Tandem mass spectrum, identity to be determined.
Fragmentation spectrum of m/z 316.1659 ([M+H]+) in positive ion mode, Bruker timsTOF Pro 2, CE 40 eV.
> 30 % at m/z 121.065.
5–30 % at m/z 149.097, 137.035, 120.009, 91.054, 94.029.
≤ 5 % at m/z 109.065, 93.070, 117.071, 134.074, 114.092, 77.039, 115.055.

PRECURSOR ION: C17H22N3O3+
DIAGNOSTIC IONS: 121.065 = methoxybenzyl; 91.054 = benzyl/tropylium
FORMULA: C17H21N3O3
RDBE: 9
GROUPS: amide; methoxy; benzene ring
SMILES: NC(=O)c1c[nH]c(C(=O)N(C)C(C)Cc2ccc(OC)cc2)c1
NAME: N2-[1-(4-methoxyphenyl)propan-2-yl]-N2-methyl-1H-pyrrole-2,4-dicarboxamide
